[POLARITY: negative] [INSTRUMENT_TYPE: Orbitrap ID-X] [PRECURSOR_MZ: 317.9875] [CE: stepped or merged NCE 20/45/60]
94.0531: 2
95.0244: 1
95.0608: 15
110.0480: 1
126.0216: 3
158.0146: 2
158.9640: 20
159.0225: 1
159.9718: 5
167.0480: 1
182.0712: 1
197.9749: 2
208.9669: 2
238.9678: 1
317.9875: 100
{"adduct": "[M-H]-", "neutral_mass": "318.9949", "formula": "C11H11Cl2N3O2S", "rdbe": "7", "groups": "aniline nitrogen, sulfonamide, benzene ring, pyrazole, aryl chloride", "smiles": "Cc1nn(C)cc1S(=O)(=O)Nc1ccc(Cl)c(Cl)c1"}
